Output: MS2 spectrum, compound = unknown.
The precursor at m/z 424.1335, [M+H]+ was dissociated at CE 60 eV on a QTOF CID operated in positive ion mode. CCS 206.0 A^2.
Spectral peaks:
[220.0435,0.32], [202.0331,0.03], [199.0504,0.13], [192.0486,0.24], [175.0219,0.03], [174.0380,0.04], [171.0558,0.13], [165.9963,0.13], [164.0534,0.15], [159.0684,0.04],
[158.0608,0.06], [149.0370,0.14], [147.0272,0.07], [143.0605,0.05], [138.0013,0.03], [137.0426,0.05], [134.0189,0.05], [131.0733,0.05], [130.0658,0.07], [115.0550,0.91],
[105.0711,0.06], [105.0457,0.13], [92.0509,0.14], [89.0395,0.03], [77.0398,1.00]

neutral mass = 423.1253
precursor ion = C22H22N3O4S+
fragments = 220.0435 C11H10NO2S+, 192.0486 C10H10NOS+, 171.0558 C10H7N2O+, 164.0534 C9H10NS+, 77.0398 C6H5+
diagnostic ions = 77.0398 = phenyl
formula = C22H21N3O4S
rdbe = 14
groups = ester; amide; methoxy; benzene ring; thiophene
name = methyl 2-(6-oxo-1-phenyl-1,6-dihydropyridazine-3-amido)-4H,5H,6H,7H,8H-cyclohepta[b]thiophene-3-carboxylate
smiles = COC(=O)c1c(NC(=O)c2ccc(=O)n(-c3ccccc3)n2)sc2c1CCCCC2
